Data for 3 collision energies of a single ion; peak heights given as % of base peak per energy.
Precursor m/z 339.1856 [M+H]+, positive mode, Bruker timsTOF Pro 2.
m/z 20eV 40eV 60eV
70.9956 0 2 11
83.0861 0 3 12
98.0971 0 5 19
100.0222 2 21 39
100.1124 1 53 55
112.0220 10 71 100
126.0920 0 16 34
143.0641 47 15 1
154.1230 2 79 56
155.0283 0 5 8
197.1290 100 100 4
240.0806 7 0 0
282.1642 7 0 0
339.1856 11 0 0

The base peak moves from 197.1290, C10H17N2O2+, at the lowest energy to 112.0220, C5H6NS+, at the highest.
FORMULA	C16H26N4O2S
SMILES	CN(Cc1cnc(C)s1)C(=O)NCCC(=O)N1CCCCCC1
NAME	1-[3-(azepan-1-yl)-3-oxopropyl]-3-methyl-3-[(2-methyl-1,3-thiazol-5-yl)methyl]urea
